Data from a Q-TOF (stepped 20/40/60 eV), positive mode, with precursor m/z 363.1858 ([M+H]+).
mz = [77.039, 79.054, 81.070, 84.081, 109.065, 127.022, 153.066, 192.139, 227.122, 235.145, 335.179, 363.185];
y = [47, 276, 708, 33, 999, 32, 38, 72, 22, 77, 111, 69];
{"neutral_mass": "362.1776", "precursor_ion": "C18H27N4O2S+", "fragments": "235.145 C13H19N2O2+, 192.139 C12H18NO+, 109.065 C7H9O+, 81.070 C6H9+, 79.054 C6H7+", "formula": "C18H26N4O2S", "rdbe": "8", "groups": "amide; piperidine", "smiles": "CC(C)c1nnsc1C(=O)NC1CCN(C(=O)C23CCCC2C3)CC1"}
